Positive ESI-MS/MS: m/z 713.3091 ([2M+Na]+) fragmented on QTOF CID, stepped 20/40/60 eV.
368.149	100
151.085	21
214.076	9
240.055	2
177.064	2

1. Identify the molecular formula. C17H20FN5O2
2. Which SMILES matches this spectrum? Cc1cc(NC(=O)NCC(=O)NCC2CC2)nn1-c1cccc(F)c1
